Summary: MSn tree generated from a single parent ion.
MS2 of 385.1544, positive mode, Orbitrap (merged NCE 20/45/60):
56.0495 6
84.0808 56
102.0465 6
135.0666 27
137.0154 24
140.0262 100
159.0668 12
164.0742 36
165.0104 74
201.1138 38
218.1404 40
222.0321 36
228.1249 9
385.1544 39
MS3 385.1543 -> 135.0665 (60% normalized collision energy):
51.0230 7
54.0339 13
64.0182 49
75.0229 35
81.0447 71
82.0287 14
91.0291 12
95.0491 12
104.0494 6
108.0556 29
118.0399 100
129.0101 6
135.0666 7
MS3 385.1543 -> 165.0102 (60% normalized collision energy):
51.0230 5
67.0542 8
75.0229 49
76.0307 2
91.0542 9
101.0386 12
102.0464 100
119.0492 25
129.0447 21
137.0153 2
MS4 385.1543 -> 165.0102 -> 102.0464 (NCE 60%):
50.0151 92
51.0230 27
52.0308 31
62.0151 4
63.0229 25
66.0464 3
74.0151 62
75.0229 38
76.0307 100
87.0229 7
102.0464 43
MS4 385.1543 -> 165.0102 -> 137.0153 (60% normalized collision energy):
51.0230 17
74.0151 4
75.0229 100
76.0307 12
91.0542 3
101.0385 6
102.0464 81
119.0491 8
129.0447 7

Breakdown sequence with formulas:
C19H22ClN6O+ -(C13H15ClN2O)-> C6H7N4+
- PRECURSOR_TYPE: [M+H]+
- Provide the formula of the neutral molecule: C19H21ClN6O
- Known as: BTK IN-1
- Assigned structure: O=C(CNc1cccc(Cl)c1)NC1CCCN(c2ncnc3[nH]ccc23)C1
